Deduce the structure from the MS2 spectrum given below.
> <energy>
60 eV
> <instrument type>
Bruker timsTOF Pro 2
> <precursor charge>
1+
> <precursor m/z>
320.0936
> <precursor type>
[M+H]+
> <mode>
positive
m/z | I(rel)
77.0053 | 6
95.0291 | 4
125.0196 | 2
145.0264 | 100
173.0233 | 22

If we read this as [M+H]+, the neutral should be 320.0936 - 1.0073 = 319.0863 Da.
formula_candidates=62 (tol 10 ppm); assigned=C14H16F3NO2S; error=+2.9 ppm; rdbe=6
Given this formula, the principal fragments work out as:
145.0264 C7H4F3+, loss of C7H13NO2S
77.0053 C2H5OS+, loss of C12H12F3NO
Which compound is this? 2,2-dimethyl-4-[3-(trifluoromethyl)benzoyl]-1lambda4-thiomorpholin-1-one, C14H16F3NO2S, SMILES CC1(C)CN(C(=O)c2cccc(C(F)(F)F)c2)CCS1=O.
